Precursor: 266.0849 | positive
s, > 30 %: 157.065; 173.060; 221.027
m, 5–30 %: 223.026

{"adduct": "[M+H]+", "neutral_mass": "265.0773", "candidate_formulas": "C13H15NO3S (+1.4 ppm), C10H13F2NO5 (+5.4 ppm), C13H12FNO4 (+9.8 ppm); 20 CHNOPSFCl formulas within 10 ppm", "formula": "C13H15NO3S", "fragments": "221.027 C11H9O3S+, 157.065 C11H9O+", "neutral_losses": "C2H7N (dimethylamine or ethylamine) to 221.027", "smiles": "COc1ccc(S(=O)(=O)N(C)C)c2ccccc12", "instrument": "Bruker timsTOF Pro 2", "collision_energy": "20 eV", "ccs": "152.8"}
